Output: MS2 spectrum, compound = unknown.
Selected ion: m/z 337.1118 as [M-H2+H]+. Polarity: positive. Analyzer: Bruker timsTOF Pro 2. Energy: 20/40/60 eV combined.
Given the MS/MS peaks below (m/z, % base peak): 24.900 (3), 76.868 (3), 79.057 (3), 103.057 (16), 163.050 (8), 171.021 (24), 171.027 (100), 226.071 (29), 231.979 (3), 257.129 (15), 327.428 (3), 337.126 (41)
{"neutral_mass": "338.1190", "precursor_ion": "C15H15F2N4O3+", "formula": "C15H16F2N4O3", "groups": "amide, methoxy, benzene ring, aryl fluoride", "smiles": "COc1c(F)ccc(F)c1C(=O)NCC1CCC(c2ncn[nH]2)O1"}
